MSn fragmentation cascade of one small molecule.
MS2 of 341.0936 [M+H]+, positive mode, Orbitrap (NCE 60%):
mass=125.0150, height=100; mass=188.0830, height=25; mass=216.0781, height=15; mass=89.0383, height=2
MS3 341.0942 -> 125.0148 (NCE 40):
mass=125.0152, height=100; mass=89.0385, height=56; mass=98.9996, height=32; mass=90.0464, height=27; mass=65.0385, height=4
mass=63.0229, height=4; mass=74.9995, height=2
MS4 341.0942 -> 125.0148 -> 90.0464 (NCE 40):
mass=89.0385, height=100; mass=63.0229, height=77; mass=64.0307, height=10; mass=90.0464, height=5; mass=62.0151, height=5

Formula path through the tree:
C20H18ClO3+ -(C13H12O3)-> C7H6Cl+ -(Cl)-> C7H6+
Assigned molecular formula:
C20H17ClO3
What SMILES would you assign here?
O=c1oc2cc(OCc3ccccc3Cl)ccc2c2c1CCCC2
Name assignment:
3-[(2-chlorobenzyl)oxy]-7,8,9,10-tetrahydro-6H-benzo[c]chromen-6-one
